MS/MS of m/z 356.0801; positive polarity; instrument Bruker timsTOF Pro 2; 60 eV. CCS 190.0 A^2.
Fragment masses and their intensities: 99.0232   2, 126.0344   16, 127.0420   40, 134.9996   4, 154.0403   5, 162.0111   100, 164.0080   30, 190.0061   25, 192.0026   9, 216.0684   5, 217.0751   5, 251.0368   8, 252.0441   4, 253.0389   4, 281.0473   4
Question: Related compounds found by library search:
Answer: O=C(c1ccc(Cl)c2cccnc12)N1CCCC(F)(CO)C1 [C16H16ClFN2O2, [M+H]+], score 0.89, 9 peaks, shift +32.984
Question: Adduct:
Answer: [M+H]+
Question: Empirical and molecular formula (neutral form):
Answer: C18H14ClN3O3
Question: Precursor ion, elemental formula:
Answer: C18H15ClN3O3+
Question: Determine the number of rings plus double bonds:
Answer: 13
Question: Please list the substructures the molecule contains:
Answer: amide, benzene ring, pyridine, aryl chloride
Question: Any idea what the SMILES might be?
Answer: NC(=O)COc1ccc(NC(=O)c2cc(Cl)cc3cccnc23)cc1
